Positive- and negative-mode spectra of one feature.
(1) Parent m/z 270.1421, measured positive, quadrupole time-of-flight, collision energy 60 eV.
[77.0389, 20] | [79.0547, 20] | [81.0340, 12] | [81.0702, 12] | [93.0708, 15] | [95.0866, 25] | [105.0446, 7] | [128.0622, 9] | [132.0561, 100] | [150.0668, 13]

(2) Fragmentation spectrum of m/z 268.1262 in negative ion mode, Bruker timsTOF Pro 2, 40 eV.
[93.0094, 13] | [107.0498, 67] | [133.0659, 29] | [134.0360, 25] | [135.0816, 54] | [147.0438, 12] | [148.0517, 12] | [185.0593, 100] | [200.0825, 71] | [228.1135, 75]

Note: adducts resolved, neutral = 269.1348 from 270.1421 as [M+H]+, 269.1335 from 268.1262 as [M-H]-.
FORMULA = C13H17F2N3O
FRAGMENTS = from the [M-H]- precursor, 228.1135 C13H14N3O-, 200.0825 C11H10N3O-, 185.0593 C10H7N3O-, 134.0360 C6H4N3O-, 107.0498 C7H7O-
NAME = N-[3-(difluoromethyl)-5-methyl-1H-pyrazol-4-yl]bicyclo[4.1.0]heptane-7-carboxamide
SMILES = N(C(=O)C1C2CCCCC21)c1c(C(F)F)n[nH]c1C
